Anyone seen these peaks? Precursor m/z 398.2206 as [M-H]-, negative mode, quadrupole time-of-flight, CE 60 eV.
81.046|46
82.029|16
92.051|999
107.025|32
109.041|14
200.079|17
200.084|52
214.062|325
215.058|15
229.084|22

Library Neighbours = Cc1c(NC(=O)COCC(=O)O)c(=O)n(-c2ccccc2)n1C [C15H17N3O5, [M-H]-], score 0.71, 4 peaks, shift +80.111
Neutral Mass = 399.2270
Candidate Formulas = C21H29N5O3 (+2.1 ppm), C17H33F3N3O2P (+4.1 ppm), C16H35FN3O5P (-4.9 ppm); 54 CHNOPSFCl formulas within 10 ppm
Formula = C21H29N5O3
Fragments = 214.062 C11H8N3O2-, 200.084 C11H10N3O-, 92.051 C6H6N-
Smiles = Cc1c(NC(=O)CCNC(=O)NC2CCCCC2)c(=O)n(-c2ccccc2)n1C
